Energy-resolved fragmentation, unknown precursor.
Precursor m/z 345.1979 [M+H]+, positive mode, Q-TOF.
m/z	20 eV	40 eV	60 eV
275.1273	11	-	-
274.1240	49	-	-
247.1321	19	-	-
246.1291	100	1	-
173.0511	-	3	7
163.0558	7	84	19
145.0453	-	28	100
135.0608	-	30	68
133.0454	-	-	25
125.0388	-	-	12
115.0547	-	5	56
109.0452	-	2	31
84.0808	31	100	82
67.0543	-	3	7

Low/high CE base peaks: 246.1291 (C15H17FNO+) / 145.0453 (C10H6F+).
FRAGMENTS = 274.1240 C16H17FNO2+; 246.1291 C15H17FNO+; 163.0558 C10H8FO+; 145.0453 C10H6F+; 135.0608 C9H8F+; 133.0454 C9H6F+; 125.0388 C10H5+; 115.0547 C9H7+
FORMULA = C20H25FN2O2
SMILES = O=C(NC1(C(=O)NCC2CC2)CCCC1)C1CC1c1cccc(F)c1
